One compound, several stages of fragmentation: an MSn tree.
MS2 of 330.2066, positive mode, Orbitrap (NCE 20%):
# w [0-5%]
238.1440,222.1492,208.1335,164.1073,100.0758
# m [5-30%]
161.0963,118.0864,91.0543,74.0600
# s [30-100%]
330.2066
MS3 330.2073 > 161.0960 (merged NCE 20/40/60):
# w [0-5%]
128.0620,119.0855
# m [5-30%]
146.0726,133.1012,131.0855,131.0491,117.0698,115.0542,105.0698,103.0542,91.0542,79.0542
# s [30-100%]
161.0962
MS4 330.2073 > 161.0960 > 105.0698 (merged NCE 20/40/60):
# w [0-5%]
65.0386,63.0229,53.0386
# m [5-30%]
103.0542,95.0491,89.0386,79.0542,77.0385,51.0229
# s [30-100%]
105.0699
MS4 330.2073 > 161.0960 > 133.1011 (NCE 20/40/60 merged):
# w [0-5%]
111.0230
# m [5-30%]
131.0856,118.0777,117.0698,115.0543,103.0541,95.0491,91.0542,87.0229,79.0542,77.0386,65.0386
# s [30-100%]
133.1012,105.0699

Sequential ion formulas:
C20H28NO3+ -(C9H15NO2)-> C11H13O+ -(C3H4O)-> C8H9+
C20H28NO3+ -(C9H15NO2)-> C11H13O+ -(CO)-> C10H13+
Adduct: [M+H]+
Formula: C20H27NO3
Smiles: Cc1ccc(OCC(O)CN(CCO)Cc2ccccc2)c(C)c1
